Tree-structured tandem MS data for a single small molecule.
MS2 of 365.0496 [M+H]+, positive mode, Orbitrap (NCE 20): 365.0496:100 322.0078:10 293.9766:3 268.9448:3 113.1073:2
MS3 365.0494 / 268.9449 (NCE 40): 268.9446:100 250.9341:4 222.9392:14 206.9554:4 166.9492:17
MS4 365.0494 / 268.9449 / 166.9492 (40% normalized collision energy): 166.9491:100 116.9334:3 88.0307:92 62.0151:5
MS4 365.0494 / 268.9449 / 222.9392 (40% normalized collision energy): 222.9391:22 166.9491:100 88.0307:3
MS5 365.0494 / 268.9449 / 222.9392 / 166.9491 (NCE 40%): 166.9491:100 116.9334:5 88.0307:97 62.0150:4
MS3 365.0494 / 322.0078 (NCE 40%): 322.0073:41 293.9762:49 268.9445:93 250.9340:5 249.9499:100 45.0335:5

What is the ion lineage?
C16H18BrN2O3+, minus C2H5N gives C14H13BrNO3+
formula: C16H17BrN2O3
smiles: CCN1CCN(C(=O)c2cc3cc(Br)ccc3oc2=O)CC1
